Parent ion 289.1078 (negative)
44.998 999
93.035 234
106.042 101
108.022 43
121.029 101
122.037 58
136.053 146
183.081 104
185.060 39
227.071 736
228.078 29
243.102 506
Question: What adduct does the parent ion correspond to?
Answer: [M+HCOO]-
Question: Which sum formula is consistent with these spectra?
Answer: C15H16O3
Question: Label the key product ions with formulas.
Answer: 243.102 C15H15O3-, 227.071 C14H11O3-, 183.081 C13H11O-, 136.053 C8H8O2-, 122.037 C7H6O2-, 121.029 C7H5O2-, 106.042 C7H6O-, 93.035 C6H5O-
Question: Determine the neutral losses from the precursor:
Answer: CH2O2 (formic acid from the adduct) to 243.102
Question: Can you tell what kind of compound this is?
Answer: Phenylpropanoids and polyketides > Stilbenes
Question: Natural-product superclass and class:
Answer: Shikimates and Phenylpropanoids / Stilbenoids / Monomeric stilbenes
Question: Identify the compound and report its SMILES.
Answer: COc1cc(O)cc(CCc2cccc(O)c2)c1
Question: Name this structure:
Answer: batatasin III
Question: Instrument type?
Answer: Orbitrap ID-X, MSn scans merged into one pseudo-MS2
Question: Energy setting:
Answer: NCE 15/20/40/60 merged
